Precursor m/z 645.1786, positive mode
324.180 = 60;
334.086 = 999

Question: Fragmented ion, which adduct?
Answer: [2M+Na]+
Question: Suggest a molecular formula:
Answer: C13H15ClFN5O
Question: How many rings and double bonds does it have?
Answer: 8
Question: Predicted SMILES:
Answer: COCc1nc2n(n1)CC(Nc1c(F)cncc1Cl)CC2
Question: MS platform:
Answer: Bruker timsTOF Pro 2
Question: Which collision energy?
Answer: 40 eV
Question: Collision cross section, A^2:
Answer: 235.1
